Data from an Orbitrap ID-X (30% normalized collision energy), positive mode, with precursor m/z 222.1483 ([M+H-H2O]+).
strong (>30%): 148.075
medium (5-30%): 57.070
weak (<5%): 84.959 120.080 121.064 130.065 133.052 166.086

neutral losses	C4H8 (butene) to 166.086
formula	C13H21NO3
name	Salbutamol
smiles	CC(C)(C)NCC(O)c1ccc(O)c(CO)c1
